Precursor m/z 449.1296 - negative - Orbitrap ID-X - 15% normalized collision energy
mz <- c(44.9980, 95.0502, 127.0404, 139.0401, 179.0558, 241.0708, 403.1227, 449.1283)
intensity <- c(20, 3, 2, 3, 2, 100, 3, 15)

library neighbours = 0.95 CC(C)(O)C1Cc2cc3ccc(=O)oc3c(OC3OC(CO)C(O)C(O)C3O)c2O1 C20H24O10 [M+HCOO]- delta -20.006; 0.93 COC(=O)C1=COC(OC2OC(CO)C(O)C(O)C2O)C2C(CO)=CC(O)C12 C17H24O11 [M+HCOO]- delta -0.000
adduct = [M+HCOO]-
formula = C17H24O11
class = Prenol lipids / Terpene glycosides
np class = Terpenoids; Monoterpenoids
smiles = COC(=O)C1=COC(OC2OC(CO)C(O)C(O)C2O)C2C(C)CC(=O)C12O
name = Hastatoside
main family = Verbenaceae
